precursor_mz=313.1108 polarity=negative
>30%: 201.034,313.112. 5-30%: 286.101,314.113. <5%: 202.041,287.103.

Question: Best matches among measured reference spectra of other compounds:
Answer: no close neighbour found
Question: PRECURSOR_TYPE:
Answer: [M-H]-
Question: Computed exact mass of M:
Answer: 314.1179
Question: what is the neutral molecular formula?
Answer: C16H15FN4O2
Question: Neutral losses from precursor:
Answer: CHN (hydrogen cyanide) to 286.101
Question: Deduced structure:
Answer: N#Cc1nc(-c2ccc(F)cc2)oc1N1CCC(C(N)=O)CC1
Question: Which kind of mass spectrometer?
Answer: Bruker timsTOF Pro 2
Question: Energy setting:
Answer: 20 eV
Question: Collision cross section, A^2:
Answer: 175.6
